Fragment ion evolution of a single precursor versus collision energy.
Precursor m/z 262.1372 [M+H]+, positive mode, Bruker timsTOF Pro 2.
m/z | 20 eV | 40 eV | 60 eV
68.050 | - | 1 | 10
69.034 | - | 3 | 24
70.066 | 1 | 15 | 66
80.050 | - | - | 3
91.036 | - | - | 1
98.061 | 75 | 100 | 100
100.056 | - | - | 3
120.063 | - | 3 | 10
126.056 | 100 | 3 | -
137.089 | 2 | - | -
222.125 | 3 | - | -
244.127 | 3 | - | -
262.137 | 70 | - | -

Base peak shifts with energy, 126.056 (C6H8NO2+) first, then 98.061 (C5H8NO+) at the top of the ramp.
1. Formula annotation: C11H17F2N3O2
2. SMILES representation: O=C(CN1CCCC1=O)NC1CNCCC1(F)F
